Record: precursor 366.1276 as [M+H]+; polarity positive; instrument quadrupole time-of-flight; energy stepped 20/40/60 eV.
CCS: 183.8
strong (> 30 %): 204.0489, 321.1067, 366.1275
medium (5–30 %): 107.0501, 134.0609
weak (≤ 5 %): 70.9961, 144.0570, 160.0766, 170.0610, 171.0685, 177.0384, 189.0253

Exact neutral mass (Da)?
365.1198
Determine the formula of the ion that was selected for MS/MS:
C20H20N3O2S+
Looking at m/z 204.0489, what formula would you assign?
C11H10NOS+
Which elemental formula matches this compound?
C20H19N3O2S
Suggested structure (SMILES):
COc1ccccc1-c1nc(CN2c3ccccc3CC2C(N)=O)cs1
